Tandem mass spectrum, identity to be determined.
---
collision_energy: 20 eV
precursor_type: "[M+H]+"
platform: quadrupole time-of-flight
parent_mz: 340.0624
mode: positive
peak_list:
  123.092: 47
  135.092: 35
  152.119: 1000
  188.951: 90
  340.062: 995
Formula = C15H15Cl2N3O2
Smiles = Cn1cc(C2CCN(C(=O)c3c(O)cc(Cl)cc3Cl)C2)cn1
